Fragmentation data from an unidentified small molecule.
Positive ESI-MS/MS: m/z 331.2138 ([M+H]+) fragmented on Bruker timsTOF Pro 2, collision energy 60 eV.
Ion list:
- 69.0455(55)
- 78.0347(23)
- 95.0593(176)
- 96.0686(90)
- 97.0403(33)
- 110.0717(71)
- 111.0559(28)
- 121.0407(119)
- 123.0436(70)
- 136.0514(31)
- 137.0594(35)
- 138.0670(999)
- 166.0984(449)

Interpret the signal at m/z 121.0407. C6H5N2O+. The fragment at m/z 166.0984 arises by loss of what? C10H15NO. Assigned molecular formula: C18H26N4O2. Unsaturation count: 8. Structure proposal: CCn1nc(C)c(NC(=O)N2CCC(C)CC2c2ccco2)c1C.
